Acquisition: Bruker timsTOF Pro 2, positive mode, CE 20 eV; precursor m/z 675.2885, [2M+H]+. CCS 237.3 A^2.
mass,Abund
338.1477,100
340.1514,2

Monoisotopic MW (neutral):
337.1402
Anyone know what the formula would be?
C17H18F3N3O
What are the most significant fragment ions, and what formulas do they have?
338.1477 C17H19F3N3O+
